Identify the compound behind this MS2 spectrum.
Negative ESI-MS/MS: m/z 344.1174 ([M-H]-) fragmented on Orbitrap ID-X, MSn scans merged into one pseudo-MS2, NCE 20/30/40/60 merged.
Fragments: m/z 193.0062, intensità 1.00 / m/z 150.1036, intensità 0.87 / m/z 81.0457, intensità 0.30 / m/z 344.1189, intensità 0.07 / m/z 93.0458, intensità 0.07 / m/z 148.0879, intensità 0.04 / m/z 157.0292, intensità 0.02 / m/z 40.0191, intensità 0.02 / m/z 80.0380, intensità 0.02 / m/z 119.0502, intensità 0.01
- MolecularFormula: C18H20ClN3O2
- Output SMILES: O=C(Cc1cc(Cl)cc2c1OCC2)N1CCCC(c2ccn[nH]2)C1
